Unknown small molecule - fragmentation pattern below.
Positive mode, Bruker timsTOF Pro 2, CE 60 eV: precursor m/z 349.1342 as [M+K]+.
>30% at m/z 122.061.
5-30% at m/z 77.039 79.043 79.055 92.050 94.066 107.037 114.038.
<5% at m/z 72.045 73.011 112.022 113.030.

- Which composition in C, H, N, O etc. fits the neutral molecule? C16H26N2O2S
- Substructure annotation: amide; alcohol; thiazole
- Best-matching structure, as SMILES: OCC1CCC(NC(=O)Cc2nc(C(C)C)c(C)s2)CC1
